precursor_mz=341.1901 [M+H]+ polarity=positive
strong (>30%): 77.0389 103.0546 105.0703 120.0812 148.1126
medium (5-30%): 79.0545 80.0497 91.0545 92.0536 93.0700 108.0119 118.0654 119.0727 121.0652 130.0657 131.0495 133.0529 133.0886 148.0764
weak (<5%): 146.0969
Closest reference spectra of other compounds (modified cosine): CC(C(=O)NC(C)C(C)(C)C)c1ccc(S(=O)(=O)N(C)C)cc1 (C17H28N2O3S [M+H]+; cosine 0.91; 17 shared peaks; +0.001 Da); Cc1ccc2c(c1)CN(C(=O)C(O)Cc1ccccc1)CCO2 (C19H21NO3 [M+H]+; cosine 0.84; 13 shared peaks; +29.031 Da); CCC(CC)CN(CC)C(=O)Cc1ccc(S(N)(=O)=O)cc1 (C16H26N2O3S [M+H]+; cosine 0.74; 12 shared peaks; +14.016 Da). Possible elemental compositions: C12H23F3N6O2 (-1.9 ppm), C17H28N2O3S (+2.2 ppm), C15H33O4PS (-2.6 ppm), C18H29O4P (+7.3 ppm), C14H30Cl2N4O (+9.3 ppm); 41 CHNOPSFCl formulas within 10 ppm. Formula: C17H28N2O3S. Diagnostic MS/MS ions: 91.0545 = benzyl/tropylium; 77.0389 = phenyl. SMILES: CC(C(=O)N(C(C)C)C(C)C)c1ccc(S(=O)(=O)N(C)C)cc1. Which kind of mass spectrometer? Bruker timsTOF Pro 2. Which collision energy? 60 eV. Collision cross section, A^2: 186.9.
